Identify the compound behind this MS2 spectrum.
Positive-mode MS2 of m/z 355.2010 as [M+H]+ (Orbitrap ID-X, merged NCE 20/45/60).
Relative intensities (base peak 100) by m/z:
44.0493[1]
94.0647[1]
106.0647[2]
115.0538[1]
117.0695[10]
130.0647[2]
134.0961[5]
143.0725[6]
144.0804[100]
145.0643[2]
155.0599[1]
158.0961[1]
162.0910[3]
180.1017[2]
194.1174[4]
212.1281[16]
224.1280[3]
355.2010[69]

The [M+H]+ assignment implies a neutral mass of 355.2010 - 1.0073 = 354.1937 Da.
Tolerance 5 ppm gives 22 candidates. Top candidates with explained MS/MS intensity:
C21H26N2O3 -1.7 ppm, 100%
C14H26N8OS -3.7 ppm, 99%
C18H27FN2O4 -5.0 ppm, 99%
Going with C21H26N2O3 here - most fragments fit it, -1.7 ppm off, RDBE 10.
Assign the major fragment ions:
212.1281 C11H18NO3+, loss of C10H9N
194.1174 C11H16NO2+, loss of C10H11NO
144.0804 C10H10N+, loss of C11H17NO3
143.0725 C10H9N+, loss of C11H18NO3
134.0961 C9H12N+, loss of C12H15NO3
117.0695 C9H9+, loss of C12H18N2O3
The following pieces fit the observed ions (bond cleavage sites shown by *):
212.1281 *C1CC2C(CCC(O)C2C(=O)OC)CN1*
144.0804 *CCc1c(*)[nH]c2ccccc12
143.0725 *CCc1c(*)[nH]c2ccccc12
ID: c1ccc2[nH]c3c(c2c1)CCN1CC2CCC(O)C(C(=O)OC)C2CC31  FORMULA: C21H26N2O3
NP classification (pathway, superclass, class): Alkaloids / Tryptophan alkaloids
Most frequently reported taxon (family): Apocynaceae
